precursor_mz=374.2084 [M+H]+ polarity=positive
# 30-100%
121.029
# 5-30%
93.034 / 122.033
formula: C20H27N3O4
fragments: 121.029 C7H5O2+; 93.034 C6H5O+
groups: amide, urea, benzene ring, piperidine
smiles: O=C(c1ccc(OC2CCOC2)cc1)N1CCC(N2CCCNC2=O)CC1
instrument: Bruker timsTOF Pro 2
collision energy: 60 eV
ccs: 197.0
